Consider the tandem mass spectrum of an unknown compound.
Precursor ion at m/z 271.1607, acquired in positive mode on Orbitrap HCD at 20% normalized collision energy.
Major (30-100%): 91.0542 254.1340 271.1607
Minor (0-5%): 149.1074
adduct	[M+H]+
neutral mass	270.1532
precursor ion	C17H20FN2+
fragments	254.1340 C17H17FN+; 149.1074 C9H13N2+; 91.0542 C7H7+
neutral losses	H3N (ammonia) to 254.1340
diagnostic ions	91.0542 = benzyl/tropylium
formula	C17H19FN2
rdbe	9
groups	primary amine; tertiary amine; benzene ring; pyrrolidine; aryl fluoride
smiles	NC1CN(Cc2ccccc2)CC1c1ccc(F)cc1
